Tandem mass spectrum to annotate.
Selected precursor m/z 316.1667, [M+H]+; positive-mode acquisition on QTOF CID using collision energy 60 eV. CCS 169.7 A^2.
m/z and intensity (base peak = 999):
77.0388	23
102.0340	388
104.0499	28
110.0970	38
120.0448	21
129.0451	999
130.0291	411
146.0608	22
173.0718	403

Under [M+H]+, neutral M equals 316.1667 - 1.0073 = 315.1594 Da.
At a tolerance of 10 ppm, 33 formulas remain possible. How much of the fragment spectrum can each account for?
C10H21N9OS +1.4 ppm, 22%
C17H21N3O3 +3.6 ppm, 100%
C15H18FN7 -4.3 ppm, 63%
C22H21NO -9.2 ppm, 40%
No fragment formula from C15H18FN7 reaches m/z 173.0718, yet C17H21N3O3 explains it as C10H9N2O+.
Note: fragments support C17H21N3O3 best. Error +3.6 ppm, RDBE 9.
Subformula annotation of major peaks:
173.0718 C10H9N2O+, loss of C7H13NO2
130.0291 C8H4NO+, loss of C9H18N2O2
129.0451 C8H5N2+, loss of C9H17NO3
110.0970 C7H12N+, loss of C10H10N2O3
102.0340 C7H4N+, loss of C10H18N2O3
Pieces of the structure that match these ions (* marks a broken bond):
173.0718 *CCn1cnc2ccccc2c1=O
110.0970 *CCN1CCCCC1*
Hence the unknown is COC(=O)C1CCCCN1CCn1cnc2ccccc2c1=O, corresponding to C17H21N3O3.
